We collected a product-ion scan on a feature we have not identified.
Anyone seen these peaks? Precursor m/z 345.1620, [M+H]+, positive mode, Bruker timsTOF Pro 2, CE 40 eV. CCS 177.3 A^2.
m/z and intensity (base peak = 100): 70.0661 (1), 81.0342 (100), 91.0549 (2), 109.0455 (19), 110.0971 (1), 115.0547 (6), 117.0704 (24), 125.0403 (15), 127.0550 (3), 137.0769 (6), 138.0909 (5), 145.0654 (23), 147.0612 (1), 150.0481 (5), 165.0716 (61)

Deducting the [M+H]+ adduct from the precursor gives 345.1620 - 1.0073 = 344.1547 Da.
The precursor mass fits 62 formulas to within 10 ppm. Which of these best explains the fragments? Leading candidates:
C16H22F2N2O4 -0.1 ppm, 100%
C12H21FN8OS +1.2 ppm, 100%
C19H21FN2O3 +3.2 ppm, 100%
C19H21FN2O3 and C16H22F2N2O4 explain the fragments about equally well. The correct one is C19H21FN2O3 (+3.2 ppm, RDBE 10).
How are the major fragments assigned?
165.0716 C10H10FO+, loss of C9H12N2O2
137.0769 C9H10F+, loss of C10H12N2O3
125.0403 C7H6FO+, loss of C12H16N2O2
117.0704 C9H9+, loss of C10H13FN2O3
109.0455 C7H6F+, loss of C12H16N2O3; fluorobenzyl
Give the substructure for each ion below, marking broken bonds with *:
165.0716 *C1CCCOc2c(F)cccc21
125.0403 *COc1c(*)cccc1F
Compound: 3-cyclopropyl-1-(9-fluoro-2,3,4,5-tetrahydro-1-benzoxepin-5-yl)-3-[(furan-3-yl)methyl]urea. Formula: C19H21FN2O3. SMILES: O=C(NC1CCCOc2c(F)cccc21)N(Cc1ccoc1)C1CC1.
